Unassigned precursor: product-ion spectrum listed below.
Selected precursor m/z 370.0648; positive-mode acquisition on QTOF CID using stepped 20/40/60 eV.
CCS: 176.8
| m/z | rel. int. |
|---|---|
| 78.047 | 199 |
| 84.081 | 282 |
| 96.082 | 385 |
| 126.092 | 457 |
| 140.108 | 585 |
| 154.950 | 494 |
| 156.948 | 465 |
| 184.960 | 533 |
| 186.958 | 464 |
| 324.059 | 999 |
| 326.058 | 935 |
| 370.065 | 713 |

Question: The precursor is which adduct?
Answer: [M+H]+
Question: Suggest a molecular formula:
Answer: C16H20BrNO4
Question: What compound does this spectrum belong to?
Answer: 3-{1-[2-(3-bromophenoxy)acetyl]piperidin-3-yl}propanoic acid
Question: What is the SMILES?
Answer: O=C(O)CCC1CCCN(C(=O)COc2cccc(Br)c2)C1
